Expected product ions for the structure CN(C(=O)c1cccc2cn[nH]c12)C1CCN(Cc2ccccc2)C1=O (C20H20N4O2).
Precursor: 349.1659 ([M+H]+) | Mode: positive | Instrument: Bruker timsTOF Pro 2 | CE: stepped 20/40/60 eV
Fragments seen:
90.0342,12 | 117.0453,20 | 145.0409,100 | 349.1656,17
Collision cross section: 184.4
